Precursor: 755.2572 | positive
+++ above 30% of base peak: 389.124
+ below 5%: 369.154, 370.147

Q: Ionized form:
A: [2M+Na]+
Q: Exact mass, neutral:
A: 366.1346
Q: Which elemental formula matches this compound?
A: C18H23ClN2O4
Q: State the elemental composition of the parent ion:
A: C36H46Cl2N4NaO8+
Q: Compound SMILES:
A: C1COCCC1N1CCC(NC(=O)C(C)Oc2ccccc2Cl)C1=O
Q: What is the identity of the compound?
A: 2-(2-chlorophenoxy)-N-[1-(oxan-4-yl)-2-oxopyrrolidin-3-yl]propanamide
Q: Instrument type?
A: Bruker timsTOF Pro 2
Q: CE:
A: 40 eV
Q: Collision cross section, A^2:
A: 268.2
